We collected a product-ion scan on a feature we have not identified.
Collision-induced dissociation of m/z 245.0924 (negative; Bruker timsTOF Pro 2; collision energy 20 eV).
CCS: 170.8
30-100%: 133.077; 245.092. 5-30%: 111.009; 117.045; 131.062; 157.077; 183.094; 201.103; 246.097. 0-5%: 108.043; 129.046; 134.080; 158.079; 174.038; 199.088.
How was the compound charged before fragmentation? [M-H]-
Assigned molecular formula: C13H14N2O3
What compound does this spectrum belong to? rac-(1R,2R)-2-(1,2,3,4-tetrahydroquinoxaline-1-carbonyl)cyclopropane-1-carboxylic acid
Elucidated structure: O=C(O)C1CC1C(=O)N1CCNc2ccccc21
